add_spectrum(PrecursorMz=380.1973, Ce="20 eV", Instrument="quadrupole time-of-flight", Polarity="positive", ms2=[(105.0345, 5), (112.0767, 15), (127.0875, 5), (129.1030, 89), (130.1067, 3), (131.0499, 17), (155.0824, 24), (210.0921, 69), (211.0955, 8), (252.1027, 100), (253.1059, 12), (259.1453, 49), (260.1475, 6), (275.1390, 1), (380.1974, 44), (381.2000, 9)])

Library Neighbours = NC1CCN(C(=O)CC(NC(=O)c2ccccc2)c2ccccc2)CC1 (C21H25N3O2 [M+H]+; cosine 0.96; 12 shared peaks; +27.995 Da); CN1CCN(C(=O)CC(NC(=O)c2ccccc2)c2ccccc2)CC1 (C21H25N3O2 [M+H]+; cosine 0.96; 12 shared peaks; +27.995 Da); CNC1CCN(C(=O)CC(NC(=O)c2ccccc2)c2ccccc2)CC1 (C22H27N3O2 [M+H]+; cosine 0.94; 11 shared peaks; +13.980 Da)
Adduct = [M+H]+
Formula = C22H25N3O3
Fragments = 259.1453 C15H19N2O2+, 252.1027 C16H14NO2+, 210.0921 C14H12NO+, 155.0824 C7H11N2O2+, 129.1030 C6H13N2O+
Smiles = NC(=O)C1CCN(C(=O)CC(NC(=O)c2ccccc2)c2ccccc2)CC1
